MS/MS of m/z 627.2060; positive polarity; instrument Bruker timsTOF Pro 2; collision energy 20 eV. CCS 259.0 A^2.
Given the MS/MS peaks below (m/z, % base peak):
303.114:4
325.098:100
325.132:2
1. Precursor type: [2M+Na]+
2. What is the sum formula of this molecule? C16H18N2O2S
3. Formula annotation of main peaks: 325.098 C16H18N2NaO2S+
